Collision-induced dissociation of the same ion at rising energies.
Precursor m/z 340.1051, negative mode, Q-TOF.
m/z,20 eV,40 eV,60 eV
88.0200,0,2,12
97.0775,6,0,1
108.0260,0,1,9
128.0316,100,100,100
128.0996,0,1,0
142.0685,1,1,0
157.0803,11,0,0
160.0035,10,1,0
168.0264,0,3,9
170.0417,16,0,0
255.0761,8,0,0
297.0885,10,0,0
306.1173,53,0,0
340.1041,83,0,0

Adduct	[M-H]-
Fragments	128.0316 C6H4F2N-
Formula	C14H17F2N5OS
Smiles	n1nnn(CCCC)c1CSCC(=O)Nc1ccc(F)c(F)c1
